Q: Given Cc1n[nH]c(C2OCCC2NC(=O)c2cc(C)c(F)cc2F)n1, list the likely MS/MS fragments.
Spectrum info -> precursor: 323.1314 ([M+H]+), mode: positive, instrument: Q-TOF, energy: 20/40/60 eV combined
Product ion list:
323.1320 <69> <C15H17F2N4O2+>
305.1218 <12> <C15H15F2N4O+>
293.1220 <2> <C14H15F2N4O+>
287.1106 <2> <C15H13F2N4+>
155.0307 <100> <C8H5F2O+>
152.0829 <11>
151.0984 <4>
127.0359 <31> <C7H5F2+>
124.0875 <5> <C6H10N3+>
110.0353 <2> <C4H4N3O+>
107.0295 <4> <C7H4F+>
101.0201 <5>
84.0561 <3> <C3H6N3+>
CCS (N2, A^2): 169.4
